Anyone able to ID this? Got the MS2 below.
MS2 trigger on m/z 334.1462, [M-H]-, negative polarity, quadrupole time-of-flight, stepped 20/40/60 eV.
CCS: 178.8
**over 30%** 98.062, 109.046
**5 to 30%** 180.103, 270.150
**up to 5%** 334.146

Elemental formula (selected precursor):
C18H21FNO4-
Annotate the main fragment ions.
270.150 C17H20NO2-, 180.103 C10H14NO2-, 109.046 C7H6F-, 98.062 C5H8NO-
Formula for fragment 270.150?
C17H20NO2-
Loss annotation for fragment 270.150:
CHFO2
What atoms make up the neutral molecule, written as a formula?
C18H22FNO4
RDBE:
8
Elucidated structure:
O=C(O)C1(C(=O)N2CCC(O)(Cc3ccccc3F)CC2)CCC1
